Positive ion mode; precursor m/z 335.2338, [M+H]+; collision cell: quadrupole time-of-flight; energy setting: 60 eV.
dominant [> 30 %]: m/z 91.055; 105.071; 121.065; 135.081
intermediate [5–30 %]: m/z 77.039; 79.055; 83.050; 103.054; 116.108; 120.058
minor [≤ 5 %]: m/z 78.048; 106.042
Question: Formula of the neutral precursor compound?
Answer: C19H30N2O3
Question: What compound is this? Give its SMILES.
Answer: COc1cccc(C(NC(=O)N(C)CC2CCOC2)C(C)(C)C)c1
